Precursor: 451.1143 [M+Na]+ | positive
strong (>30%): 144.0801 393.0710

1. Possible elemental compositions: C21H21ClN4O4 (-0.1 ppm), C15H26Cl2F4N2O3 (-1.4 ppm), C11H22ClFN10O3S (-4.4 ppm); 128 CHNOPSFCl formulas within 5 ppm
2. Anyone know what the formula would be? C21H21ClN4O4
3. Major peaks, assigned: 393.0710 C18H15ClN4NaO3+
4. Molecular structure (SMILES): COc1ccc(C=NNC(=O)c2ccn(Cc3ccc(Cl)cc3)n2)c(OC)c1OC
5. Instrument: Orbitrap ID-X
6. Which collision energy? NCE 60
